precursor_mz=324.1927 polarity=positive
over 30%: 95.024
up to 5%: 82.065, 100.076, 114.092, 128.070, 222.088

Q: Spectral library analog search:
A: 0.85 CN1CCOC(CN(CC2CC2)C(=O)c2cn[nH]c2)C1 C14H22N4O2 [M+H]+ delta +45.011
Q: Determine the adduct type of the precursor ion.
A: [M+H]+
Q: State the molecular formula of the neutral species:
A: C16H25N3O4
Q: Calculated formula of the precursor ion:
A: C16H26N3O4+
Q: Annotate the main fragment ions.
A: 114.092 C6H12NO+; 95.024 C4H3N2O+; 82.065 C5H8N+
Q: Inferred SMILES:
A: CCC(CC)n1ccc(C(=O)N2CCCC2(COC)C(=O)O)n1
Q: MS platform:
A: Bruker timsTOF Pro 2
Q: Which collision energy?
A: 60 eV
Q: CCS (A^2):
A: 177.2
